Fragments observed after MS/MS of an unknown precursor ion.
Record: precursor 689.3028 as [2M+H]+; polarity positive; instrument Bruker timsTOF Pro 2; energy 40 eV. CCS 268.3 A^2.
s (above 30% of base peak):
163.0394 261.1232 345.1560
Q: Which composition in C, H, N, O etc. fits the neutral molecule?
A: C17H20N4O4
Q: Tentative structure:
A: Cc1nc(CN2CCN(C(=O)c3ccc4c(c3)OCCO4)CC2)no1
